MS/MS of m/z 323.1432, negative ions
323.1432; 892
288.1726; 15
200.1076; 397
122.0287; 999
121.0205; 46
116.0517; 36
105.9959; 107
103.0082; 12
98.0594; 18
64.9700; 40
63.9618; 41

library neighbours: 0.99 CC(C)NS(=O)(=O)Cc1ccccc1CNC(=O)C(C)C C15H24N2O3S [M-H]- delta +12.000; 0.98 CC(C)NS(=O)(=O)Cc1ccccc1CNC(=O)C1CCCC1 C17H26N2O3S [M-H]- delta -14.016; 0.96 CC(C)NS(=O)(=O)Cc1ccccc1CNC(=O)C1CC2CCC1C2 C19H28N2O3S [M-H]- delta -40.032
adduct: [M-H]-
candidate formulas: C15H26ClFO4 (+0.3 ppm), C16H24N2O3S (-0.9 ppm), C14H18F2N6O (-1.7 ppm), C12H23F2N4O2P (-6.8 ppm); 41 CHNOPSFCl formulas within 10 ppm
formula: C16H24N2O3S
fragments: 200.1076 C13H14NO-, 122.0287 C3H8NO2S-, 121.0205 C3H7NO2S-, 116.0517 C8H6N-, 105.9959 C2H4NO2S-, 64.9700 HO2S-, 63.9618 O2S-
rdbe: 6
groups: amide, sulfonamide, benzene ring
smiles: CC(C)NS(=O)(=O)Cc1ccccc1CNC(=O)C1CCC1
instrument: Bruker timsTOF Pro 2
collision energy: stepped 20/40/60 eV
ccs: 186.8
